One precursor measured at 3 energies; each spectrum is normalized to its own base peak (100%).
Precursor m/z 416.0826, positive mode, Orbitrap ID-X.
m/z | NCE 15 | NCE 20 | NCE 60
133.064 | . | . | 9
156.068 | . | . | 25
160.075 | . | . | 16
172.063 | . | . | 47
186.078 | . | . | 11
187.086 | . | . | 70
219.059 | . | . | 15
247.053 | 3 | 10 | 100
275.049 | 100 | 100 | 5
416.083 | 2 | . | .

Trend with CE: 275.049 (C13H11N2O3S+) dominant early, 247.053 (C12H11N2O2S+) dominant late.
{"adduct": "[M+H]+", "formula": "C20H18ClN3O3S", "smiles": "COc1ccc(-n2ccnc(SCC(=O)NCc3ccccc3Cl)c2=O)cc1"}
